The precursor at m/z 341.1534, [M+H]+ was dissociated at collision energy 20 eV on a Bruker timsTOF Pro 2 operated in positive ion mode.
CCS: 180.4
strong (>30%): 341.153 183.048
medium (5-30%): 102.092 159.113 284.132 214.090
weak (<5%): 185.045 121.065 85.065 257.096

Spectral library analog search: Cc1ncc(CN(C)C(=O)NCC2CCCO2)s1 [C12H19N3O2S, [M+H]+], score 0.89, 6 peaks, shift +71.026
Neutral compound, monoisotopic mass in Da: 340.1457
Q: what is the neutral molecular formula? C16H24N2O4S
Give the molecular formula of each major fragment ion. 183.048 C9H11O2S+; 159.113 C7H15N2O2+; 102.092 C5H12NO+
Connectivity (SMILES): CC(c1ccc(S(C)(=O)=O)cc1)N(C)C(=O)NCC1CCCO1
